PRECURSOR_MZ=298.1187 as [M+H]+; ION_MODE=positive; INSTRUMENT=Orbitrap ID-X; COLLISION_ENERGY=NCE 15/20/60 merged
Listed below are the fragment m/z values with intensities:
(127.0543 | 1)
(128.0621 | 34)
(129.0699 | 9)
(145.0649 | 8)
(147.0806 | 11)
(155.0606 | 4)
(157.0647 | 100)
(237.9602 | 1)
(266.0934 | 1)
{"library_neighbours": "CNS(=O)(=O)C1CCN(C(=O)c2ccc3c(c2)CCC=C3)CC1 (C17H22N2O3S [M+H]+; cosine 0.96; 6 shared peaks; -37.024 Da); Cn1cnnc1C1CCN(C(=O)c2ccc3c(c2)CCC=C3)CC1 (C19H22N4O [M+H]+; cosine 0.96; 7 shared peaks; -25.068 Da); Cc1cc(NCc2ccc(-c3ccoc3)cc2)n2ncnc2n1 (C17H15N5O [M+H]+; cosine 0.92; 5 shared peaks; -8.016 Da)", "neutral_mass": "297.1113", "formula": "C16H15N3O3", "smiles": "COC(=O)c1[nH]ncc1NC(=O)c1ccc2c(c1)CCC=C2"}
